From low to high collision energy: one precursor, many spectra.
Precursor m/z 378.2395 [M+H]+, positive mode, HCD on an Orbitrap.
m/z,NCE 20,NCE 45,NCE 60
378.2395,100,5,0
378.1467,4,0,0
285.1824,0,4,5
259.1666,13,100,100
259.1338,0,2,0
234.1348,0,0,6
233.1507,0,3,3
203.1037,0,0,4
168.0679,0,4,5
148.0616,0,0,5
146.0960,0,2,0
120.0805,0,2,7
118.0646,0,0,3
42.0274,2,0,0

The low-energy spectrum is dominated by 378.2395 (C21H28N7+), the high-energy spectrum by 259.1666 (C13H19N6+).
Give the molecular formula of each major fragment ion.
259.1666 C13H19N6+
Assigned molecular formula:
C21H27N7
Inferred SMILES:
Cn1ncc2c(N3CCCCC3)nc(N3CCN(c4ccccc4)CC3)nc21
